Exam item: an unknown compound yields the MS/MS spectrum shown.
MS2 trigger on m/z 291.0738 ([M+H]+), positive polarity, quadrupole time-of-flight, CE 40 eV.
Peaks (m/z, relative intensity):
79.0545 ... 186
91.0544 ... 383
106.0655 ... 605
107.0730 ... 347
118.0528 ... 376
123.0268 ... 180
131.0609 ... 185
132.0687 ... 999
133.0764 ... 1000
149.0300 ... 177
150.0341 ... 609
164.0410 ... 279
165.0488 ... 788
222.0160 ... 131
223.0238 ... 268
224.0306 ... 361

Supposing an [M+H]+ ion, M works out to 291.0738 - 1.0073 = 290.0665 Da.
Filtering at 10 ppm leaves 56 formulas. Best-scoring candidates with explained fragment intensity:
C13H14N4S2 +1.8 ppm, 100%
C10H15FN4OS2 -2.1 ppm, 98%
C12H16ClFN2OS +3.2 ppm, 91%
C11H16FN2O2PS +3.8 ppm, 91%
C10H12F2N4O2S +5.6 ppm, 100%
Tie-break: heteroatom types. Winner C13H14N4S2 (+1.8 ppm, RDBE 9); runner-up C10H12F2N4O2S needs more element kinds.
Explained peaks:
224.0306 C9H10N3S2+, loss of C4H5N
223.0238 C9H9N3S2+, loss of C4H6N
107.0730 C7H9N+, loss of C6H6N3S2
106.0655 C7H8N+, loss of C6H7N3S2
91.0544 C7H7+, loss of C6H8N4S2
Observed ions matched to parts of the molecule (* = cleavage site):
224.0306 *Sc1nnc(Nc2cccc(C)c2)s1
223.0238 *Sc1nnc(Nc2cccc(C)c2)s1
107.0730 *Nc1cccc(C)c1
106.0655 *Nc1cccc(C)c1
The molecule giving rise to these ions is Cc1cccc(Nc2nnc(SCCCC#N)s2)c1 (C13H14N4S2).
